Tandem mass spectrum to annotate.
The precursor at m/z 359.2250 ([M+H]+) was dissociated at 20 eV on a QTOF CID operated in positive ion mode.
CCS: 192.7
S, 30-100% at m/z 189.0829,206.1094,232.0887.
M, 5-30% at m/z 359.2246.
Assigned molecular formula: C20H27FN4O. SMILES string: Cn1ccnc1C(NC(=O)NC1CCCCCCC1)c1cccc(F)c1.
